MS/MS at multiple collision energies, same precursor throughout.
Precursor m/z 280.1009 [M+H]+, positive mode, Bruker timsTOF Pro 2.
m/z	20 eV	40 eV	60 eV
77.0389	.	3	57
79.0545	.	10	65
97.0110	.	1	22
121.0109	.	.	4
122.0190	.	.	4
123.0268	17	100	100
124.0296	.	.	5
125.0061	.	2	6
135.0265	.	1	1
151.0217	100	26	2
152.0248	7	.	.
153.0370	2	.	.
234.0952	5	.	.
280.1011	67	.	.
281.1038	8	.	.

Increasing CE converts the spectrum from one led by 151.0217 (C8H7OS+) to one led by 123.0268 (C7H7S+).
Composition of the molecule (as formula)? C14H17NO3S
Resolved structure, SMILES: C1CN(C(=O)c2sccc2C2CC2)CC1(C)C(=O)O
